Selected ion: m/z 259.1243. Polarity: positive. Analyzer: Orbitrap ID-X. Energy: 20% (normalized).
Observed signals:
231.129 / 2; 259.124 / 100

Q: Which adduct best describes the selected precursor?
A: [M+H]+
Q: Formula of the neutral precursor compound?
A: C15H15FN2O
Q: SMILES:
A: c1(C)cc(C(=O)NCC2CC2)c2ccc(F)cc2n1
